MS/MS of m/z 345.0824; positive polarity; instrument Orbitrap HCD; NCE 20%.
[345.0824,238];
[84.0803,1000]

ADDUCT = [M+H]+
FORMULA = C18H17ClN2OS
RDBE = 11
GROUPS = amide; tertiary amine; benzene ring; pyrrolidine; aryl chloride
SMILES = O=C(CN1CCCC1)N1c2ccccc2Sc2ccc(Cl)cc21
